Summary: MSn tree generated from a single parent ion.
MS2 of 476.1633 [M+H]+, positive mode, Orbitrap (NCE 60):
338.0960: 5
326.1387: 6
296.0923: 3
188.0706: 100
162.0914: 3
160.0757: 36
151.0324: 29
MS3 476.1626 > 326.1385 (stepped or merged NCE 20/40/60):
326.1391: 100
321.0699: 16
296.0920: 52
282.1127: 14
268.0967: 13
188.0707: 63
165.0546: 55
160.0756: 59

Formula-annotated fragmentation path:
C26H26N3O4S+ -(C7H6N2S)-> C19H20NO4+
Suggest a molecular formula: C26H25N3O4S
Proper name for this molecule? N-(1,3-BENZOTHIAZOL-2-YL)-4-(2,4-DIMETHOXYPHENYL)-2-METHYL-5-OXO-1,4,5,6,7,8-HEXAHYDROQUINOLINE-3-CARBOXAMIDE
Candidate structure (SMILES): COc1ccc(C2C(C(=O)Nc3nc4ccccc4s3)=C(C)NC3=C2C(=O)CCC3)c(OC)c1
